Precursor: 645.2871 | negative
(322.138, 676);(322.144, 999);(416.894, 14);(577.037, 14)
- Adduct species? [2M-H]-
- Monoisotopic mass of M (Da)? 323.1481
- Which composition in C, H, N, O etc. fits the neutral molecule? C15H21N3O5
- MS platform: Bruker timsTOF Pro 2
- Which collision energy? 20 eV
- Collision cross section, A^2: 255.0
